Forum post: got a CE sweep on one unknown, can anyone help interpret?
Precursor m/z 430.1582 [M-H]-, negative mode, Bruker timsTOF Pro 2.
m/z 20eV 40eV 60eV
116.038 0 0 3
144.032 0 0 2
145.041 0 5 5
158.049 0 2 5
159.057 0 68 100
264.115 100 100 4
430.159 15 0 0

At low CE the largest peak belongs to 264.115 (C16H14N3O-); by high CE, 159.057 (C9H7N2O-) is largest.
Q: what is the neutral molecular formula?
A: C25H22FN3O3
Q: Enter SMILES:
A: COc1ccc(CC(=O)N(Cc2ccccc2)Cc2nc3ccccc3c(=O)[nH]2)cc1F
